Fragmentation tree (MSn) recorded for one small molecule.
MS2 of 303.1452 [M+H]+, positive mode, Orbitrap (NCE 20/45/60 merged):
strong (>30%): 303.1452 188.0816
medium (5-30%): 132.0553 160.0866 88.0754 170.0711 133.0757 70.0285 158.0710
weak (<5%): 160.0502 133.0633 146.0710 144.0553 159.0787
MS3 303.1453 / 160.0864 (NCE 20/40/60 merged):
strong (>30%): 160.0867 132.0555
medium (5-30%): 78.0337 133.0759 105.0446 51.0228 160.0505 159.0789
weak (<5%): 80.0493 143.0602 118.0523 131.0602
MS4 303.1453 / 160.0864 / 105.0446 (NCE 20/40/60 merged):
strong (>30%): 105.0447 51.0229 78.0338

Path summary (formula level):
C15H19N4O3+, minus C6H9NO3 gives C9H10N3+, minus C3H5N gives C6H5N2+
Give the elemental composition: C15H18N4O3. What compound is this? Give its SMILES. c1(C#N)ccncc1N1CCOC(C(=O)N2CCOCC2)C1.
